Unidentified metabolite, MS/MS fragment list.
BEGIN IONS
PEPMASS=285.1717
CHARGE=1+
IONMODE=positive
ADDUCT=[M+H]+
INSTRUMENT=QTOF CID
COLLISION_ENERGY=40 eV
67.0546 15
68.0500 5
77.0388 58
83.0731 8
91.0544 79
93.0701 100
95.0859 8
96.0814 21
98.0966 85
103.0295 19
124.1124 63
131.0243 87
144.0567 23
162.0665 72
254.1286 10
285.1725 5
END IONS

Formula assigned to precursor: C16H21N4O+. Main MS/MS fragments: 162.0665 C8H8N3O+, 131.0243 C7H3N2O+, 98.0966 C6H12N+, 93.0701 C7H9+, 91.0544 C7H7+. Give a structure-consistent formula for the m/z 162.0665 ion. C8H8N3O+. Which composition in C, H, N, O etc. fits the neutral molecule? C16H20N4O. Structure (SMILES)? CN(C(=O)c1cnccc1C#N)C1CC2CCC(C1)N2C.
